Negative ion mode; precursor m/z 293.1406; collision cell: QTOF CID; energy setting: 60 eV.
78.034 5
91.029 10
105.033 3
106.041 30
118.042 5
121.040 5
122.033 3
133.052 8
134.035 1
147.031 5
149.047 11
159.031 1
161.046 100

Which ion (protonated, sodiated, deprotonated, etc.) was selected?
[M-H]-
Formulas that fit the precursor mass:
C17H18N4O (-0.6 ppm), C17H26S2 (+1.0 ppm), C14H27FOS2 (-2.9 ppm), C16H22O5 (+3.9 ppm), C15H23N2O2P (-6.2 ppm); 20 CHNOPSFCl formulas within 10 ppm
Suggest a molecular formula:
C17H18N4O
Major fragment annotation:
161.046 C7H5N4O-, 149.047 C6H5N4O-, 106.041 C5H4N3-
What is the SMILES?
Cc1noc2ncnc(NCC3CCCc4ccccc43)c12
